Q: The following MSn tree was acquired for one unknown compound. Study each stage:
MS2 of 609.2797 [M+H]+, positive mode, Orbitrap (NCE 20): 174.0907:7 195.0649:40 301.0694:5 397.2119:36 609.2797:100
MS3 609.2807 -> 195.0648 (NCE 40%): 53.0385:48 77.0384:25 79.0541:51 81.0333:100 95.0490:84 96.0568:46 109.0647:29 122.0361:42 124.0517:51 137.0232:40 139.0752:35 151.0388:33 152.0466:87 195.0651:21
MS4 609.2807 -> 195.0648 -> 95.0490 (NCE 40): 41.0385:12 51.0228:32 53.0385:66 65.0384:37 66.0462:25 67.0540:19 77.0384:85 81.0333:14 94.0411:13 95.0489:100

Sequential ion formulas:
C33H41N2O9+ -(C23H30N2O5)-> C10H11O4+ -(C4H4O3)-> C6H7O+
1. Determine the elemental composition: C33H40N2O9
2. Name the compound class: Yohimbine alkaloids
3. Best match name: reserpine
4. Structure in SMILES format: COC(=O)C1C2CC3c4[nH]c5cc(OC)ccc5c4CCN3CC2CC(OC(=O)c2cc(OC)c(OC)c(OC)c2)C1OC
